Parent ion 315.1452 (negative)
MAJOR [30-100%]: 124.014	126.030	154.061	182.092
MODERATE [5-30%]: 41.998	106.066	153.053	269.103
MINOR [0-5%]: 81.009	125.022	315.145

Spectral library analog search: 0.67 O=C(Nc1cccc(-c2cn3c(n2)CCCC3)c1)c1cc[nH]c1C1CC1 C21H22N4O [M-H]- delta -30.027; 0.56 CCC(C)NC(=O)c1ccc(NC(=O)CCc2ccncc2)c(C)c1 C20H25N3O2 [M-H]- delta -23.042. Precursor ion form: [M-H]-. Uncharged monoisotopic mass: 316.1535. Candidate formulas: C15H24O7 (+0.9 ppm), C9H17FN10O2 (+1.5 ppm), C16H20N4O3 (-3.4 ppm); 19 CHNOPSFCl formulas within 5 ppm. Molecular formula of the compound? C16H20N4O3. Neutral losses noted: C2H6O (ethanol) to 269.103. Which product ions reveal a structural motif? 41.998 = cyanate. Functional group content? urea; benzene ring; pyrimidine. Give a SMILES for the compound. c1(C)ccccc1NC(=O)Nc1cnc(OCC)nc1OCC. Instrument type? Orbitrap ID-X. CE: stepped or merged NCE 15/20/60.
